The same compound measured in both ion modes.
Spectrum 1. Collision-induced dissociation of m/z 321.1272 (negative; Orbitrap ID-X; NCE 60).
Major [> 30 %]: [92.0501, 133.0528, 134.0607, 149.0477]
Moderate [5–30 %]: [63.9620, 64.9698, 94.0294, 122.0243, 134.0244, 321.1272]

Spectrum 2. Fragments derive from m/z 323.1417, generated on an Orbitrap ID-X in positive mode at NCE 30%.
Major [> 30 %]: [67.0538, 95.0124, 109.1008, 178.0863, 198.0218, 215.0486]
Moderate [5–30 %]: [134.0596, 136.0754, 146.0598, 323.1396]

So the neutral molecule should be 322.1345 from 321.1272 as [M-H]-, 322.1344 from 323.1417 as [M+H]+.
Formula: C16H22N2O3S
Fragments: from the [M-H]- precursor, 134.0607 C8H8NO-; 133.0528 C8H7NO-; 92.0501 C6H6N-; 64.9698 HO2S-; 63.9620 O2S-
Smiles: CC(=O)Nc1ccc(S(=O)(=O)NCC2CC3CCC2C3)cc1
